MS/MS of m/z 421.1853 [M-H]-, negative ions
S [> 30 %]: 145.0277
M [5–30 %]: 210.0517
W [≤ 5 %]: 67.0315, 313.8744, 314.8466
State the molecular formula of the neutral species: C21H25F3N4O2. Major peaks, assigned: 210.0517 C11H7F3N-; 145.0277 C7H4F3-. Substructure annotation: amide; benzene ring; piperidine; pyrazole; trifluoromethyl. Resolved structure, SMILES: CC(CNC(=O)C1CCN(C(=O)c2ccc(C(F)(F)F)cc2)CC1)Cn1cccn1. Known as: N-[2-methyl-3-(1H-pyrazol-1-yl)propyl]-1-[4-(trifluoromethyl)benzoyl]piperidine-4-carboxamide. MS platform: Bruker timsTOF Pro 2. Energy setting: 60 eV. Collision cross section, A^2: 206.3.
